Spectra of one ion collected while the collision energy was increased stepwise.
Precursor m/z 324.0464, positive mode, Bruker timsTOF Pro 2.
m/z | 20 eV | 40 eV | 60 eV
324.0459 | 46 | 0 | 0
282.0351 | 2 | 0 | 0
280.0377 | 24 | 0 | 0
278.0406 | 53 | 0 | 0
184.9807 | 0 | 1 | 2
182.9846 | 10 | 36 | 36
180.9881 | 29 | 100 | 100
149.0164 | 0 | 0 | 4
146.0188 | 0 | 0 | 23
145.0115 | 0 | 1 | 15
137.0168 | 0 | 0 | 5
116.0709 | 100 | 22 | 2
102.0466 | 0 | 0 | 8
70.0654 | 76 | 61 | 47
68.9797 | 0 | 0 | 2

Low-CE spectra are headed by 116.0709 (C5H10NO2+); high-CE spectra are headed by 180.9881 (C9H6ClS+).
Question: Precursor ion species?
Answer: [M+H]+
Question: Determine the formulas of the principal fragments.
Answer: 278.0406 C14H13ClNOS+; 180.9881 C9H6ClS+; 146.0188 C9H6S+; 145.0115 C9H5S+; 116.0709 C5H10NO2+; 70.0654 C4H8N+
Question: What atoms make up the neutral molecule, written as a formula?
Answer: C15H14ClNO3S
Question: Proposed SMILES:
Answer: O=C(O)C1CCCN1C(=O)Cc1csc2ccc(Cl)cc12
Question: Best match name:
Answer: 1-[2-(5-chloro-1-benzothiophen-3-yl)acetyl]pyrrolidine-2-carboxylic acid
